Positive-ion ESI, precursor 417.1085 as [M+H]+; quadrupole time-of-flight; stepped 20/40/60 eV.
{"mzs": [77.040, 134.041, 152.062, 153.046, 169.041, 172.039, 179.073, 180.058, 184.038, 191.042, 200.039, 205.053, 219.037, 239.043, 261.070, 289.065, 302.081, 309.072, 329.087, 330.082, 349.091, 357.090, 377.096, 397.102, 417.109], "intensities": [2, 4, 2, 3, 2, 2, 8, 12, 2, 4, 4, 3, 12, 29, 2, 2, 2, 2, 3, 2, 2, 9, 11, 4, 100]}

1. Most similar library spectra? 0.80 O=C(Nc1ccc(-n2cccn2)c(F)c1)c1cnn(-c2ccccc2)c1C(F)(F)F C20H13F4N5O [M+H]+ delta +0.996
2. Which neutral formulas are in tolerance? C19H12F4N6O (+0.8 ppm), C10H21ClF4N6O3S (-2.0 ppm), C25H21O2PS (+3.0 ppm), C13H22F6N2O2S2 (-3.5 ppm), C20H26Cl2O3S (+7.8 ppm); 243 CHNOPSFCl formulas within 10 ppm
3. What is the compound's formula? C19H12F4N6O
4. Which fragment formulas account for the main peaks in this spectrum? 397.102 C19H12F3N6O+; 377.096 C19H11F2N6O+; 357.090 C19H10FN6O+; 239.043 C11H6F3N2O+; 219.037 C11H5F2N2O+
5. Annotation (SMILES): O=C(Nc1ccc(-c2nc[nH]n2)cc1F)c1cnn(-c2ccccc2)c1C(F)(F)F
